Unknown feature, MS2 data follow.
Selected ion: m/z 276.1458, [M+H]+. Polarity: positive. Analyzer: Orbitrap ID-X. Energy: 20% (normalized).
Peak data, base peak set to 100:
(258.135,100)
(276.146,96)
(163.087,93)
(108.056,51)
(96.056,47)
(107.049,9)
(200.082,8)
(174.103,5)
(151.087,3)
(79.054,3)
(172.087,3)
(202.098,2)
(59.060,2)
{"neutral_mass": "275.1382", "neutral_losses": "H2O (water) to 258.135", "formula": "C13H17N5O2", "rdbe": "8", "smiles": "Cc1noc(C2CC(O)C(CNc3cnccn3)C2)n1"}
